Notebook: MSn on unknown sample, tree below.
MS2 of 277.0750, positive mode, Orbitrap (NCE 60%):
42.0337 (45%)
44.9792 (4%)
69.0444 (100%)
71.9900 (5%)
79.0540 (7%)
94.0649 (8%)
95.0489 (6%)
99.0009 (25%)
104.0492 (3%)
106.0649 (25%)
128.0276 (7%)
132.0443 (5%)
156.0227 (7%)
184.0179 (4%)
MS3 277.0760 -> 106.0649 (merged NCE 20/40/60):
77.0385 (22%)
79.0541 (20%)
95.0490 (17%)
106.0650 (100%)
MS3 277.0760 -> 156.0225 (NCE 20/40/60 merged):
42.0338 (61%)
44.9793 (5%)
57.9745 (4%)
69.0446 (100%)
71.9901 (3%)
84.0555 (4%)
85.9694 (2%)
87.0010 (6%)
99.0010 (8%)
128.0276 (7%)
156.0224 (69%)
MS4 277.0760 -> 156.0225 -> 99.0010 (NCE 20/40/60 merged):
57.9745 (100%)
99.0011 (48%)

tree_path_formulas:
C12H13N4O2S+ -(C5H5N3O2S)-> C7H8N+
C12H13N4O2S+ -(C7H7NO)-> C5H6N3OS+ -(C2H3NO)-> C3H3N2S+
ADDUCT	[M+H]+
FORMULA	C12H12N4O2S
SMILES	Cc1n[nH]c(SCC(=O)Nc2ccccc2)nc1=O
